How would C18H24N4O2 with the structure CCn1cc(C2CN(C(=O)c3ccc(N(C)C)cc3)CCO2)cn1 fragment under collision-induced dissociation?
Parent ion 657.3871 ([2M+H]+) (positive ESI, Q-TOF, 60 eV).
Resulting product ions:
large (above 30% of base peak)	148.077
medium (5-30%)	123.055 167.082 242.168
